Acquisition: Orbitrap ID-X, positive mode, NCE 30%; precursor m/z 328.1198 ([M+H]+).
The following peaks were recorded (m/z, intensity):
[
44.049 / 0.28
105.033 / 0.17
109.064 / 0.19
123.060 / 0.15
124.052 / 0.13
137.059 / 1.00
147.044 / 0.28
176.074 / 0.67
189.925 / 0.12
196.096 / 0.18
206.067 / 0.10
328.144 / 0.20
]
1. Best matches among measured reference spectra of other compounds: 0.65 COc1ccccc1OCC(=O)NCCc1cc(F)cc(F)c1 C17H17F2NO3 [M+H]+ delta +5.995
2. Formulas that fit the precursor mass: C9H22N5O4PS (-1.5 ppm), C16H14FN5O2 (-1.9 ppm), C12H23Cl2N3O3 (+2.7 ppm), C15H21NO5S (-4.6 ppm); 26 CHNOPSFCl formulas within 5 ppm
3. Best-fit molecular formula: C15H21NO5S
4. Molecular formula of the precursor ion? C15H22NO5S+
5. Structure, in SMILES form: COc1ccc(OCC(=O)N(C)C2(C)CCS(=O)(=O)C2)cc1
